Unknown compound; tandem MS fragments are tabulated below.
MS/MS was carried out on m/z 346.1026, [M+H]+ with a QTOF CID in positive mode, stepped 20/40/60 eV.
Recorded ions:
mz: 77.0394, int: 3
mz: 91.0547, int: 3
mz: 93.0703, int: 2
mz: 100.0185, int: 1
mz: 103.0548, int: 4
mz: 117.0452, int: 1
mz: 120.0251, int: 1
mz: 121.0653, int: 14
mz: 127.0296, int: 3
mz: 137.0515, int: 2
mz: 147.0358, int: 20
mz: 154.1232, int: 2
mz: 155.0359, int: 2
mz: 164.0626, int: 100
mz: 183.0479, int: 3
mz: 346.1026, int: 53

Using [M+H]+, the arithmetic 346.1026 - 1.0073 gives 345.0953 Da for M.
82 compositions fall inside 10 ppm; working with C17H16FN3O2S (+1.7 ppm; RDBE 11).
Assigned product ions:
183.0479 C9H11O2S+, loss of C8H6FN3
164.0626 C8H7FN3+, loss of C9H10O2S
147.0358 C8H4FN2+, loss of C9H13NO2S
103.0548 C8H7+, loss of C9H10FN3O2S
Explained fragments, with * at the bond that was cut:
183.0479 *C(C)c1ccc(S(C)(=O)=O)cc1
164.0626 *Nc1ncnc2c(F)cccc12
147.0358 *c1ncnc2c(F)cccc12
103.0548 *c1ccc(C(*)C)cc1
The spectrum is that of 8-fluoro-N-[1-(4-methanesulfonylphenyl)ethyl]quinazolin-4-amine, C17H16FN3O2S, SMILES CC(Nc1ncnc2c(F)cccc12)c1ccc(S(C)(=O)=O)cc1.
